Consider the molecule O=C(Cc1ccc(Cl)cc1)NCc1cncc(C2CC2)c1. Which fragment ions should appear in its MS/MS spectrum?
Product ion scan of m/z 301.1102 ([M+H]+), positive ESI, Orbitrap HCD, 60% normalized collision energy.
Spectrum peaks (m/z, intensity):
ABUNDANT, above 30% of base peak	105.0695 117.0569 125.0149 132.0804 133.0883 147.0914 149.1071
LESS ABUNDANT, 5-30%	79.0539
